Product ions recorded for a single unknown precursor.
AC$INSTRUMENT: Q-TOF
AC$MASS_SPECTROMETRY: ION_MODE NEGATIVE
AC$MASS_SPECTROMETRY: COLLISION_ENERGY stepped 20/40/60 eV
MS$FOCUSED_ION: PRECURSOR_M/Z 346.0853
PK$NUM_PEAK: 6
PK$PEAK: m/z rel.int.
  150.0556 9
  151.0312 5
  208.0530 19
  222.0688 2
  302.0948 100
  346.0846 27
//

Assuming [M-H]-, what neutral mass results? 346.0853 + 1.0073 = 347.0926 Da.
For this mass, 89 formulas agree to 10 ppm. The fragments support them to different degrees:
C18H18ClNO4 +0.4 ppm, 100%
C13H15F2N3O6 -0.9 ppm, 100%
C17H18NO5P +0.9 ppm, 100%
C16H14FN3O5 +2.4 ppm, 100%
C13H19Cl2N5O2 +2.9 ppm, 100%
Coverage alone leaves C18H18ClNO4 and C13H15F2N3O6 tied. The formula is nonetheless C18H18ClNO4 (+0.4 ppm, RDBE 10).
Assigned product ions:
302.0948 C17H17ClNO2-, loss of carbon dioxide (CO2)
208.0530 C11H11ClNO-, loss of C7H6O3
151.0312 C9H8Cl-, loss of C9H9NO4
150.0556 C8H8NO2-, loss of C10H9ClO2
This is 5-({1-[1-(4-chlorophenyl)cyclopropyl]-N-methylformamido}methyl)-2-methylfuran-3-carboxylic acid (C18H18ClNO4): Cc1oc(CN(C)C(=O)C2(c3ccc(Cl)cc3)CC2)cc1C(=O)O
